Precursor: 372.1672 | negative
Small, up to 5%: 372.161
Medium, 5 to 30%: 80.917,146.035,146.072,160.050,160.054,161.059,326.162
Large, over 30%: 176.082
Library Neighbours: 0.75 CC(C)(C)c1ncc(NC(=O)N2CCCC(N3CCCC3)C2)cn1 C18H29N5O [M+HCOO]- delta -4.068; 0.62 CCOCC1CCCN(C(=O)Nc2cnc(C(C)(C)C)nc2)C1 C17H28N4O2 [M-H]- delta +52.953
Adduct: [M+HCOO]-
Candidate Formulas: C12H22ClN9 (+1.0 ppm), C17H21N5O2 (-1.6 ppm), C9H23ClFN9O (-2.5 ppm), C11H27Cl2N7 (-4.6 ppm); 27 CHNOPSFCl formulas within 10 ppm
Formula: C17H21N5O2
Fragments: 326.162 C17H20N5O2-; 176.082 C9H10N3O-; 146.072 C8H8N3-
Smiles: CN1C(=O)CC(NCc2cccc(C(N)=O)c2)C1c1ccnn1C
Instrument: Bruker timsTOF Pro 2
Collision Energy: 20/40/60 eV combined
Ccs: 185.6
